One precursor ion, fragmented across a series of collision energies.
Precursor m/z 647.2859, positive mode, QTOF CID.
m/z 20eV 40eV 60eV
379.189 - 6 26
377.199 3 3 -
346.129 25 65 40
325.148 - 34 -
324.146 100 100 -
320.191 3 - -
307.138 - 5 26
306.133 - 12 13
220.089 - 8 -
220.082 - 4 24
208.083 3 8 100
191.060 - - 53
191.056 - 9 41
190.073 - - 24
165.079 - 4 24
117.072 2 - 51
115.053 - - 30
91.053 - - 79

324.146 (C17H18N5O2+) is most intense at low collision energy but is overtaken by 208.083 (C8H10N5O2+) at high collision energy.
So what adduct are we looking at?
[2M+H]+
Which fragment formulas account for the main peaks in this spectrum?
324.146 C17H18N5O2+, 220.082 C9H10N5O2+, 208.083 C8H10N5O2+, 191.056 C8H7N4O2+, 190.073 C8H8N5O+, 117.072 C9H9+, 115.053 C9H7+, 91.053 C7H7+
Assigned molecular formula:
C17H17N5O2
Compound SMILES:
O=C(NC1CC1c1ccccc1)c1nc2ncc(CCO)cn2n1
